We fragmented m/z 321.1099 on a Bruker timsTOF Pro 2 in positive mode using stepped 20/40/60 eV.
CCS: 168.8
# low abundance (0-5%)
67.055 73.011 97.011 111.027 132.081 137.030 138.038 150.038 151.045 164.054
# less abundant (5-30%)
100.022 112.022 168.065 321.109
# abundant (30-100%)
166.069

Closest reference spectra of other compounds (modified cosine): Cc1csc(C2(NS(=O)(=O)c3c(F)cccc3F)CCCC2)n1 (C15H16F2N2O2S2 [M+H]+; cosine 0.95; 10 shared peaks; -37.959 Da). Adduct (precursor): [M+H]+. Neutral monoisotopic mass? 320.1017. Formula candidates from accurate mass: C13H21O7P (+0.4 ppm), C16H20N2OS2 (+2.9 ppm), C11H22ClFO7 (-3.7 ppm), C15H16N2O6 (+5.6 ppm); 72 CHNOPSFCl formulas within 10 ppm. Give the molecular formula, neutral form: C16H20N2OS2. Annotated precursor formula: C16H21N2OS2+. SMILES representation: Cc1csc(C2(NC(=O)CCc3ccsc3)CCCC2)n1.
